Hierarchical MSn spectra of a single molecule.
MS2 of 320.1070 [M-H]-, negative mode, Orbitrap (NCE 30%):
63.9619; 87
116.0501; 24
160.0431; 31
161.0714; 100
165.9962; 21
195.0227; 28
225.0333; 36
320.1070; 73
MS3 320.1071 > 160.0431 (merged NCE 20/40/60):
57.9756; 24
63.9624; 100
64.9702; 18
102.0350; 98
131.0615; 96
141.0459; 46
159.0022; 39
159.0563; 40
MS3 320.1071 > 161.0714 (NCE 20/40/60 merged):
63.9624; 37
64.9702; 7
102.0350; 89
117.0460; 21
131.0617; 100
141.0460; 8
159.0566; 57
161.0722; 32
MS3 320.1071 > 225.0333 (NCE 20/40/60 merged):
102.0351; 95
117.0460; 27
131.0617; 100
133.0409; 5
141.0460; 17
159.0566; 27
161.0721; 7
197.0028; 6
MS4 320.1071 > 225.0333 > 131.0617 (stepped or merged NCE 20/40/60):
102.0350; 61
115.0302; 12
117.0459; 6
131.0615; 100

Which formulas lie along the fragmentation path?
C15H18N3O3S- -(C9H8N2O)-> C6H10NO2S-
C15H18N3O3S- -(C6H9NO2S)-> C9H9N2O-
C15H18N3O3S- -(C6H9N)-> C9H9N2O3S- -(CH2O3S)-> C8H7N2-
1. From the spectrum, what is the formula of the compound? C15H19N3O3S
2. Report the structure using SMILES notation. N#Cc1ccc(S(=O)(=O)N2CCCC3CC32)c(NCCO)c1
